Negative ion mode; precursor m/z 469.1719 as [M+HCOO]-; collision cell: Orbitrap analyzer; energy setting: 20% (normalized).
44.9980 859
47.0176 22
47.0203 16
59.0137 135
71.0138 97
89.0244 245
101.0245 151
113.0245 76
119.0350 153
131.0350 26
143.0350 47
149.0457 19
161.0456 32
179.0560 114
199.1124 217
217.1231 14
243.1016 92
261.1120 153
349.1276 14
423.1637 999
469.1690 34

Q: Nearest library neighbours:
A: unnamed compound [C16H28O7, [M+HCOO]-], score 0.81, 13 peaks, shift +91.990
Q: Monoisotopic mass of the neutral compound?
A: 424.1733
Q: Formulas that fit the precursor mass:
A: C21H28O9 (+0.9 ppm), C12H28ClF3N8OS (-2.5 ppm), C14H31ClF2N4O4S (+3.4 ppm), C13H31F2N4O5PS (+3.8 ppm); 89 CHNOPSFCl formulas within 5 ppm
Q: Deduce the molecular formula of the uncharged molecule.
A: C21H28O9
Q: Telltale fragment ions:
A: 113.0245 = hexuronic-acid or hexose ring fragment, 59.0137 = acetate or sugar cross-ring ion
Q: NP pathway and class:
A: Terpenoids > Sesquiterpenoids
Q: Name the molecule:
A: Crepidiaside B
Q: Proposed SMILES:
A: CC1=C2C(=O)C=C(COC3OC(CO)C(O)C(O)C3O)C2C2OC(=O)C(C)C2CC1
